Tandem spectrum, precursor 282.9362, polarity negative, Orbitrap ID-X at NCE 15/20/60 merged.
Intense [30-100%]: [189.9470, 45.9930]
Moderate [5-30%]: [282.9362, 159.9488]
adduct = [M-H]-
candidate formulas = C6H4Cl2FN4O2P (+0.6 ppm), C7HF4N2O2PS (+0.8 ppm), C8H2Cl2N6S (-1.4 ppm), C12H3Cl2FO3 (-3.0 ppm), C7H6Cl2N2O4S (+3.3 ppm); 16 CHNOPSFCl formulas within 5 ppm
formula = C7H6Cl2N2O4S
smiles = CNS(=O)(=O)c1c(Cl)cc(Cl)cc1[N+](=O)[O-]
